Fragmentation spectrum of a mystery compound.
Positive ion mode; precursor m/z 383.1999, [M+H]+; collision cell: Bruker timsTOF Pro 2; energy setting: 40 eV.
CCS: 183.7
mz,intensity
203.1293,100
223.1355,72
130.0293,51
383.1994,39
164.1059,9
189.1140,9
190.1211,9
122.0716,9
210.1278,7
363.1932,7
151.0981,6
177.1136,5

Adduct [M+H]+ -> M = 383.1999 - 1.0073 = 382.1926 Da
Taking C20H23FN6O from the 66 candidates at 10 ppm (+2.3 ppm error, RDBE 12).
How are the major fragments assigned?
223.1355 C11H16FN4+, loss of C9H8N2O
203.1293 C11H15N4+, loss of C9H9FN2O
189.1140 C10H13N4+, loss of C10H11FN2O
130.0293 C8H4NO+, loss of C12H20FN5
122.0716 C6H8N3+, loss of C14H16FN3O
Substructures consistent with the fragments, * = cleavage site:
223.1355 *CC1CC(F)CN1c1ccnc(N(C)C)n1
203.1293 *CC1CC(*)CN1c1ccnc(N(C)C)n1
189.1140 *C1CC(*)N(c2ccnc(N(C)C)n2)C1
130.0293 *C(=O)c1cccc(C#N)c1
The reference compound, CN(CC1CC(F)CN1c1ccnc(N(C)C)n1)C(=O)c1cccc(C#N)c1, has the formula C20H23FN6O.
